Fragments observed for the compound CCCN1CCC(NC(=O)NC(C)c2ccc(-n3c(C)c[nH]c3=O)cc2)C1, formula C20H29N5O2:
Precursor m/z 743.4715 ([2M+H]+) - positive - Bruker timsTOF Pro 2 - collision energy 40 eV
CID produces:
[112.1113,2%]; [129.1377,12%]; [156.1250,3%]; [201.1018,3%]; [372.2398,100%]
